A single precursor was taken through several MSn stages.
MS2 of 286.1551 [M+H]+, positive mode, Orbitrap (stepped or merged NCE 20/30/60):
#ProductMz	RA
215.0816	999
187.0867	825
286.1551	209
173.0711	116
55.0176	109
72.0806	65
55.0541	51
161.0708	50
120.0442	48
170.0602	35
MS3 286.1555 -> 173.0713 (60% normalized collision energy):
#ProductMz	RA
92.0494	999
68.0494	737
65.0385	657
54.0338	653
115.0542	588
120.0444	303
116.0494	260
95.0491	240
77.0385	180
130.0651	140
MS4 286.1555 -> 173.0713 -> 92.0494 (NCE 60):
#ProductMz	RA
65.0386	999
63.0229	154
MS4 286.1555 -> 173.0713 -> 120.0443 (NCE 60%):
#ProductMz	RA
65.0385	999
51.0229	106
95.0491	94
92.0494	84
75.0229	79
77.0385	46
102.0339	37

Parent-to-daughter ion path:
C16H20N3O2+ -(C6H11NO)-> C10H9N2O+ -(C4H3NO)-> C6H6N+
C16H20N3O2+ -(C6H11NO)-> C10H9N2O+ -(C3H3N)-> C7H6NO+
- Which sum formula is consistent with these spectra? C16H19N3O2
- Inferred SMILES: CC1CC1NC(=O)CCCc1nc2ccccc2c(=O)[nH]1
